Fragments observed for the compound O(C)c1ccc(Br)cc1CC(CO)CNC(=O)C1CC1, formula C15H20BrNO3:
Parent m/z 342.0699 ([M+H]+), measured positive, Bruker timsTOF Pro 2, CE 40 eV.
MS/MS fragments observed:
```text
198.9758 / 100 = C8H8BrO+
160.0890 / 83 = C11H12O+
168.9656 / 44 = C7H6Br+
145.0651 / 23 = C10H9O+
69.0343 / 21 = C4H5O+
159.0808 / 17 = C11H11O+
170.9816 / 11 = C7H8Br+
274.0434 / 9 = C11H17BrNO2+
```
CCS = 170.1
